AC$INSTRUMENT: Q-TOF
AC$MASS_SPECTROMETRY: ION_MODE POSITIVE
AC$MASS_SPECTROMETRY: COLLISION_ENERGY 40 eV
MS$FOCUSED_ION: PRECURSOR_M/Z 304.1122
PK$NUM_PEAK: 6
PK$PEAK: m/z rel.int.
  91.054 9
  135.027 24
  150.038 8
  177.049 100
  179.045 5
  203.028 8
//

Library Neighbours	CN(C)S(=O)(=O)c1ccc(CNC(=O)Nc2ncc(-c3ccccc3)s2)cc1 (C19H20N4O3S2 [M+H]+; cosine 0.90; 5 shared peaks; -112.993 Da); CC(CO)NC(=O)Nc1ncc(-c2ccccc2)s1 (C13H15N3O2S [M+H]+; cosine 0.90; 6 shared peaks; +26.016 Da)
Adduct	[M+H]+
Candidate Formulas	C10H12F3N7O (-2.0 ppm), C15H17N3O2S (+2.6 ppm), C20H14FNO (-3.4 ppm), C9H19F2N3O4S (-5.0 ppm), C8H17F3N5O2P (-7.5 ppm); 44 CHNOPSFCl formulas within 10 ppm
Formula	C15H17N3O2S
Fragments	203.028 C10H7N2OS+; 177.049 C9H9N2S+
Rdbe	9
Smiles	O=C(Nc1ncc(-c2ccccc2)s1)NC1CCOCC1
